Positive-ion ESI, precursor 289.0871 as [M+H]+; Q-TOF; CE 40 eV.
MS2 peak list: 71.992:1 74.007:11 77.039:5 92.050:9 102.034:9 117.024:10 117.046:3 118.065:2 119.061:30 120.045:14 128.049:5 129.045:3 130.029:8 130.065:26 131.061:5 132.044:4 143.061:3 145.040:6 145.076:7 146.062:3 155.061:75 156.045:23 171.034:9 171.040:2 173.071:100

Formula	C12H12N6OS
Groups	amide; nitrile; thioether; benzene ring
Smiles	Cn1nnnc1SCCC(=O)Nc1ccccc1C#N
Name	N-(2-cyanophenyl)-3-[(1-methyl-1H-1,2,3,4-tetrazol-5-yl)sulfanyl]propanamide
